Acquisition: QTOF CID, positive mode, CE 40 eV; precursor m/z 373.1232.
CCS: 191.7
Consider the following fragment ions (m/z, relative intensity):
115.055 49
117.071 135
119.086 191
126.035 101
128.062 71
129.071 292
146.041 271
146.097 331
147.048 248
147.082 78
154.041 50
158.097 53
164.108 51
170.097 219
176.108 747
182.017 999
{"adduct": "[M+H]+", "candidate_formulas": "C19H18ClFN4O (+1.6 ppm), C11H16F4N6O4 (-2.7 ppm), C13H25FN2O5S2 (-8.0 ppm); 129 CHNOPSFCl formulas within 10 ppm", "formula": "C19H18ClFN4O", "precursor_ion": "C19H19ClFN4O+", "name": "(2-{[1-(3-chloro-4-fluorophenyl)-1H-1,2,3-triazol-4-yl]methyl}-1,2,3,4-tetrahydroisoquinolin-1-yl)methanol", "smiles": "OCC1c2ccccc2CCN1Cc1cn(-c2ccc(F)c(Cl)c2)nn1"}
